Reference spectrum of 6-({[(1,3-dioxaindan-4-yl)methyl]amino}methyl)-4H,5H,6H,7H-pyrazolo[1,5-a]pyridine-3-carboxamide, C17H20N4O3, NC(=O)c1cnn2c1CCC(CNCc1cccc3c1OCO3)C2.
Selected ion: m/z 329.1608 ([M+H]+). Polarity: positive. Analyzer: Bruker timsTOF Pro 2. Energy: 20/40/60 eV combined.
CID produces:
HIGH [over 30%] at m/z 135.045.
MID [5 to 30%] at m/z 77.040 105.035 178.099 329.162.
LOW [up to 5%] at m/z 79.056 286.156 312.135.
